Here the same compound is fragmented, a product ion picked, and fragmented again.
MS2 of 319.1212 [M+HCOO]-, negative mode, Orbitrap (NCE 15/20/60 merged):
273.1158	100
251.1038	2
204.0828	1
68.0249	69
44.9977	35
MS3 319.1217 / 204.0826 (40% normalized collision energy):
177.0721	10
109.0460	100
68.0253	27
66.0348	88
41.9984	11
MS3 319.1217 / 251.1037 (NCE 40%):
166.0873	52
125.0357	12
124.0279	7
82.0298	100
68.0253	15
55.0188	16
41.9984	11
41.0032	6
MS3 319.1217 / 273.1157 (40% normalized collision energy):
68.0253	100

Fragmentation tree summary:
C15H16FN4O3-, minus C3H5N3O2 gives C12H11FNO-
C15H16FN4O3-, minus CH2O2 gives C14H14FN4O-
Molecular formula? C14H15FN4O
Write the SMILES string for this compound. Cc1cc(C(=O)NC2CC(n3cncn3)C2)ccc1F
